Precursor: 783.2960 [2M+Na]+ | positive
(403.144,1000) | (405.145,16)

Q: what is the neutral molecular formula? C22H21FN2O3. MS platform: Bruker timsTOF Pro 2. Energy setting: stepped 20/40/60 eV. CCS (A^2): 281.1.
